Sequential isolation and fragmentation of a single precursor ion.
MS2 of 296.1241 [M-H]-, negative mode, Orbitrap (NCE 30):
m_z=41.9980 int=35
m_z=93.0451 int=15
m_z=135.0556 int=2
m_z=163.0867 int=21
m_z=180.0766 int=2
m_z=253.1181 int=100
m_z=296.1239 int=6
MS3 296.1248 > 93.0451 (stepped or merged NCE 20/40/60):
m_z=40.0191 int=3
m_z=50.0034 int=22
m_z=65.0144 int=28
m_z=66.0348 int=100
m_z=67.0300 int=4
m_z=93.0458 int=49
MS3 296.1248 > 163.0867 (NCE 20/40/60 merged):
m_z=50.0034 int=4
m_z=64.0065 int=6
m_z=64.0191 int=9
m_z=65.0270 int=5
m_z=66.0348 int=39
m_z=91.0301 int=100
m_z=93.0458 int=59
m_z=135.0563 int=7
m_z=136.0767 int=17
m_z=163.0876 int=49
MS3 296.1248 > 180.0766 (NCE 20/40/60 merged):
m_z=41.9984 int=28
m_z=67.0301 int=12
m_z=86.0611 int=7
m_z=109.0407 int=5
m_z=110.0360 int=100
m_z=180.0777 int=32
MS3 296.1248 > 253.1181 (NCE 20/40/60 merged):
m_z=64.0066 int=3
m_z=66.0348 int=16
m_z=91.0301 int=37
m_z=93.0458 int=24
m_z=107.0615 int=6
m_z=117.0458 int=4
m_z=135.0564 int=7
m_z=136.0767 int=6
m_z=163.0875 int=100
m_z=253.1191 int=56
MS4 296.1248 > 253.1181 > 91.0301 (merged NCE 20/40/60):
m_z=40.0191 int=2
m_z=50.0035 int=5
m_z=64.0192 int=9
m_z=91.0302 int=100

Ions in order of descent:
C13H18N3O5- -(C8H13NO5)-> C5H5N2-
C13H18N3O5- -(C5H8O3)-> C8H10N3O2-
C13H18N3O5- -(CHNO)-> C12H17N2O4- -(C7H14O4)-> C5H3N2-
1. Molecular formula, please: C13H19N3O5
2. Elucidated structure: CC(C)C(=O)Nc1ccn(C2CC(O)C(CO)O2)c(=O)n1
